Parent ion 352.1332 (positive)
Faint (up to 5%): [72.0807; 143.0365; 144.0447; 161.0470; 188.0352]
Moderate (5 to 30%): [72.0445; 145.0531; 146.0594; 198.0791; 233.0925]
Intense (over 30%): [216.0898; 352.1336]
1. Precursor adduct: [M+H]+
2. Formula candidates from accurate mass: C24H17NO2 (0.0 ppm), C16H21N3O4S (+1.8 ppm), C15H24F2NO2PS (+7.3 ppm); 76 CHNOPSFCl formulas within 10 ppm
3. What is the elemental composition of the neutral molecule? C16H21N3O4S
4. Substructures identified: amide; sulfonamide; benzene ring; pyridine
5. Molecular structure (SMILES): CCN(CC)S(=O)(=O)c1ccc2nc(O)cc(C(=O)N(C)C)c2c1
6. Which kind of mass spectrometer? Bruker timsTOF Pro 2
7. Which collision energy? stepped 20/40/60 eV
8. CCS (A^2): 185.3
